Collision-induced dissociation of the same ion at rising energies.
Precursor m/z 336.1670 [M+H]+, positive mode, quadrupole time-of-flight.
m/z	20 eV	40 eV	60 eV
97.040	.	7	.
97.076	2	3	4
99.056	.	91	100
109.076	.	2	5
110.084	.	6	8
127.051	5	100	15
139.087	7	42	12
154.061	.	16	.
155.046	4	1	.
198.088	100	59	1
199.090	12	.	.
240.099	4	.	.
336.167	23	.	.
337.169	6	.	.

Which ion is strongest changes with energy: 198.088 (C8H12N3O3+) at the low end, 99.056 (C4H7N2O+) at the high end.
1. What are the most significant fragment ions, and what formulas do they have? 198.088 C8H12N3O3+, 154.061 C6H8N3O2+, 139.087 C7H11N2O+, 127.051 C5H7N2O2+, 99.056 C4H7N2O+
2. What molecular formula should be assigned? C15H21N5O4
3. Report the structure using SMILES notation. Cc1n[nH]c(C)c1C1COCCN1C(=O)CN1C(=O)CN(C)C1=O
